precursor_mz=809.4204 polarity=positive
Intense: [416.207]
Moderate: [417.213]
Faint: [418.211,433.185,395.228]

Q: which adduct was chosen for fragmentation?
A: [2M+Na]+
Q: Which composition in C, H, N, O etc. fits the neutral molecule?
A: C22H27N5O2
Q: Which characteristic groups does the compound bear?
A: amide, phenol, aniline nitrogen, benzene ring, piperazine, pyrazole, pyrimidine
Q: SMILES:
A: Cc1cc2nc(C)c(CCC(=O)N3CCN(c4ccccc4O)CC3)c(C)n2n1
Q: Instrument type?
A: Bruker timsTOF Pro 2
Q: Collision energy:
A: stepped 20/40/60 eV
Q: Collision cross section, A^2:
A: 274.5
